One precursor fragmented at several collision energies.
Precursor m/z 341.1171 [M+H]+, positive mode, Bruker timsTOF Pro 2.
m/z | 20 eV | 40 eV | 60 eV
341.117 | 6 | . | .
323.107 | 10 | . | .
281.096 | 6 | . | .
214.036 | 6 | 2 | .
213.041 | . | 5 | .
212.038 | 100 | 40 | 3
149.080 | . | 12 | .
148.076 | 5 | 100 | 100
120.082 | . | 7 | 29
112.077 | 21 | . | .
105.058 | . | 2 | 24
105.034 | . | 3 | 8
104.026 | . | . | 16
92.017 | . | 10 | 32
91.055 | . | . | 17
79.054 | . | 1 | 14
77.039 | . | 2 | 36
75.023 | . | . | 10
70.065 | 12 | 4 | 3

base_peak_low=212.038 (C9H10NO3S+); base_peak_high=148.076 (C9H10NO+)
- Fragment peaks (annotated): 212.038 C9H10NO3S+; 148.076 C9H10NO+; 112.077 C6H10NO+; 104.026 C7H4O+; 92.017 C2H6NOS+; 79.054 C6H7+; 77.039 C6H5+; 75.023 C6H3+
- Formula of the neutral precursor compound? C15H20N2O5S
- Candidate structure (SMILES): CN(C)S(=O)(=O)c1ccc(C(=O)N(CCC(=O)O)C2CC2)cc1
